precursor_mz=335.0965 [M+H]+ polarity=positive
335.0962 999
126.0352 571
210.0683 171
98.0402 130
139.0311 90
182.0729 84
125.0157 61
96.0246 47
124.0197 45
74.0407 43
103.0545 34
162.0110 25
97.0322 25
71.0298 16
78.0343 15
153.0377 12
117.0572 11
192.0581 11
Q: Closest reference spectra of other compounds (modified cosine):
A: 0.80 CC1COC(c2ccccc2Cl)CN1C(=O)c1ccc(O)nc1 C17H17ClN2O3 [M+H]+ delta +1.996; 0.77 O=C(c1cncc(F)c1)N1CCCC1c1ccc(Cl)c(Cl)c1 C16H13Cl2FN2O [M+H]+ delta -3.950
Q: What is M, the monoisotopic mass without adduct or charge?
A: 334.0884
Q: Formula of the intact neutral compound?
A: C17H16ClFN2O2
Q: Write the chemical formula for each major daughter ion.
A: 210.0683 C11H13ClNO+, 182.0729 C10H13ClN+, 139.0311 C8H8Cl+, 126.0352 C6H5FNO+, 98.0402 C5H5FN+
Q: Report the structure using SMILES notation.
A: CC1COC(c2ccccc2Cl)CN1C(=O)c1cncc(F)c1
Q: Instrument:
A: Bruker timsTOF Pro 2
Q: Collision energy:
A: 20/40/60 eV combined
Q: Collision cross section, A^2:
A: 169.7
